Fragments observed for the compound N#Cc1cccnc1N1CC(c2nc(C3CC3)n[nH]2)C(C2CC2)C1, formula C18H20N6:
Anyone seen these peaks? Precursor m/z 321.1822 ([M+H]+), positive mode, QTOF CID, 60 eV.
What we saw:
LARGE (above 30% of base peak): 78.034 [C5H4N+] / 103.029 [C6H3N2+] / 105.046 [C6H5N2+] / 123.080 [C6H9N3+] / 132.056 [C7H6N3+] / 136.088 [C7H10N3+] / 143.061 [C9H7N2+] / 148.088 [C8H10N3+] / 160.087 [C9H10N3+] / 170.072 [C10H8N3+] / 174.104 [C10H12N3+] / 186.103 [C11H12N3+] | MEDIUM (5-30%): 81.045 / 120.056 [C6H6N3+] / 142.053 [C9H6N2+] / 182.072 [C11H8N3+]
